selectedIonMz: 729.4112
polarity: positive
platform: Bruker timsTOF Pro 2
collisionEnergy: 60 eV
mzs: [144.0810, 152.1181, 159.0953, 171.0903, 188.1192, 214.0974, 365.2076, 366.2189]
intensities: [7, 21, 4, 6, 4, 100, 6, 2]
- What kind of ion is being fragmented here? [2M+H]+
- Formula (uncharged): C20H24N6O
- For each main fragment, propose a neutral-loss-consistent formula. 365.2076 C20H25N6O+; 214.0974 C12H12N3O+; 188.1192 C11H14N3+; 171.0903 C11H11N2+; 152.1181 C8H14N3+
- rdbe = 12
- Enter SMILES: Cc1ccc(-n2cc(NC(=O)N3CCCCC3c3cn[nH]c3)cn2)c(C)c1
- Name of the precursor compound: N-[1-(2,4-dimethylphenyl)-1H-pyrazol-4-yl]-2-(1H-pyrazol-4-yl)piperidine-1-carboxamide
